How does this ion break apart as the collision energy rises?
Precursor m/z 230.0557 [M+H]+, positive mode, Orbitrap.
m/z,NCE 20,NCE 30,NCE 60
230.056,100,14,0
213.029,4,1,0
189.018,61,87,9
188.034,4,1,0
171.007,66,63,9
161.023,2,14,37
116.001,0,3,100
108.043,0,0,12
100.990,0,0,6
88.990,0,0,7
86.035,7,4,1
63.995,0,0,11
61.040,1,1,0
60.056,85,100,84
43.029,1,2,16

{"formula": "C6H8ClN7O", "smiles": "NC(N)=NC(=O)c1nc(Cl)c(N)nc1N", "name": "Amiloride"}
